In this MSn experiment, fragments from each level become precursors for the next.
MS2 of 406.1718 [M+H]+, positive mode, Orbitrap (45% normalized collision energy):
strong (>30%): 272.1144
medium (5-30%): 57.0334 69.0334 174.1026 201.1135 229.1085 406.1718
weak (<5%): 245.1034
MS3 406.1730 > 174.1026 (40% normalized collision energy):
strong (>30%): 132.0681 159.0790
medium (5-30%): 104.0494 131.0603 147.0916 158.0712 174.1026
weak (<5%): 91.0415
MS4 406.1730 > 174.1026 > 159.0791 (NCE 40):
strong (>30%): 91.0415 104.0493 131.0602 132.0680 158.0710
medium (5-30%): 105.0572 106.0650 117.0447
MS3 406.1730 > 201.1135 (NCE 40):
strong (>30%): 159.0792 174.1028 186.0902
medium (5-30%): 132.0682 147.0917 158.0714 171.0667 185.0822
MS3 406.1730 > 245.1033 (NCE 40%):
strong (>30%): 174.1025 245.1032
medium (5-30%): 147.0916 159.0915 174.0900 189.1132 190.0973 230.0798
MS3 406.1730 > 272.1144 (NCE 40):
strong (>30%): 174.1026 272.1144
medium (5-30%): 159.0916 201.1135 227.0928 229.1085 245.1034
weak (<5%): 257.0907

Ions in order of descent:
C18H24N5O6+ -(C6H11NO4)-> C12H13N4O2+
C18H24N5O6+ -(C5H10O4)-> C13H14N5O2+
Molecular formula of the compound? C18H23N5O6
Which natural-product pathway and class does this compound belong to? Alkaloids / Pseudoalkaloids / pteridine alkaloids
Please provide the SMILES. Cc1cc2nc3c(=O)[nH]c(=O)nc-3n(CC(O)C(O)C(O)CO)c2cc1N(C)C
Compound: Roseoflavin
Which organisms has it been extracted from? Streptomyces coelicolor, Streptomyces albidoflavus
